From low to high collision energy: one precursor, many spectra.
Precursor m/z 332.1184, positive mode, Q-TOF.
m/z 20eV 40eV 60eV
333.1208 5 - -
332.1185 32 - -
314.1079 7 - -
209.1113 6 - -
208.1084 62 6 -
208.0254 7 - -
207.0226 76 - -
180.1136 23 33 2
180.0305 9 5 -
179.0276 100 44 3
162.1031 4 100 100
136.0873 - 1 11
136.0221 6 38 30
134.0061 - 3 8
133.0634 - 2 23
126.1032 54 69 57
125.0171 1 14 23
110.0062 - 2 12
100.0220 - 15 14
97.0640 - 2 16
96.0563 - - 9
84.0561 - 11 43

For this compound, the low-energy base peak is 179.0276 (C8H7N2OS+) and the high-energy base peak is 162.1031 (C9H12N3+).
In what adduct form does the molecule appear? [M+H]+
Top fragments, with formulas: 207.0226 C9H7N2O2S+; 180.1136 C9H14N3O+; 179.0276 C8H7N2OS+; 162.1031 C9H12N3+; 136.0873 C7H10N3+; 126.1032 C6H12N3+; 125.0171 C5H5N2S+; 84.0561 C3H6N3+
Which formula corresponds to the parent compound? C15H17N5O2S
Best-matching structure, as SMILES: CCCc1cc(NC(=O)CCc2nc(-c3ccsc3)no2)n[nH]1
